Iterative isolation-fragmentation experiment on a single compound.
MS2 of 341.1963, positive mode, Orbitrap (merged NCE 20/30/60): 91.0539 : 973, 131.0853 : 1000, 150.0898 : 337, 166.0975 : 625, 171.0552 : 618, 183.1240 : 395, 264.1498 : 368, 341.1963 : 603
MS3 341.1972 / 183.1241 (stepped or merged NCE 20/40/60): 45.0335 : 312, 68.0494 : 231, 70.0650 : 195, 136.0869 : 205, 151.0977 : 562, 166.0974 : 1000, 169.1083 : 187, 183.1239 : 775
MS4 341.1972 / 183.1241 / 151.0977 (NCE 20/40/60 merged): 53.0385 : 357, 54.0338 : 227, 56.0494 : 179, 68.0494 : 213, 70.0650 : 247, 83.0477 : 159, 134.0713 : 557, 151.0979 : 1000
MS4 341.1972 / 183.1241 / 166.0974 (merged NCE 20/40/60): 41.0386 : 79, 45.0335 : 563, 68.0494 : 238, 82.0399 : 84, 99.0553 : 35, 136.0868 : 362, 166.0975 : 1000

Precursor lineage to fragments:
C19H25N4O2+, minus C11H10O gives C8H15N4O+, minus CH4O gives C7H11N4+
C19H25N4O2+, minus C11H10O gives C8H15N4O+, minus H3N gives C8H12N3O+
1. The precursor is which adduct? [M+H]+
2. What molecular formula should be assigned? C19H24N4O2
3. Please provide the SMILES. COCc1nc2n(n1)CCCC2NC(=O)C(c1ccccc1)C1CC1
